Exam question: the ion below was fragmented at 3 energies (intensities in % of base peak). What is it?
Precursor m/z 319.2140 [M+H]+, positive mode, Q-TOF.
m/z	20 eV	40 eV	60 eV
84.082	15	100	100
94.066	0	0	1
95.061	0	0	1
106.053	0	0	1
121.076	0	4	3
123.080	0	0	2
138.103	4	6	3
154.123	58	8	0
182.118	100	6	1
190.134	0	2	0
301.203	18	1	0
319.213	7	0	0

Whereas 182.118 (C10H16NO2+) is the most intense fragment under gentle conditions, 84.082 (C5H10N+) prevails under harsh ones.
Question: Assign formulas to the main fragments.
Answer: 301.203 C17H25N4O+; 182.118 C10H16NO2+; 154.123 C9H16NO+; 84.082 C5H10N+
Question: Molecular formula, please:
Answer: C17H26N4O2
Question: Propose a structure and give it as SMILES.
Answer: CCCC(=O)N1CCCCC1C(=O)Nc1cccc(N(C)C)n1
Question: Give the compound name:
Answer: 1-butanoyl-N-[6-(dimethylamino)pyridin-2-yl]piperidine-2-carboxamide
